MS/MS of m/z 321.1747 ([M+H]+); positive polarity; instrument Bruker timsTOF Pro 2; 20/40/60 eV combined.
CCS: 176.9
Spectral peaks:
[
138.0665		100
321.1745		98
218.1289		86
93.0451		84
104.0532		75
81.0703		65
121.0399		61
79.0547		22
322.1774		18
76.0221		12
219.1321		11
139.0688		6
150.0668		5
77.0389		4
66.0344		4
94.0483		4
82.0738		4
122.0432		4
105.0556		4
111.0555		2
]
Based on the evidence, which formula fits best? C16H24N4OS. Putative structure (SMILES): Cc1cnc(C(=O)NCC2(N3CCSCC3)CCCC2)cn1.
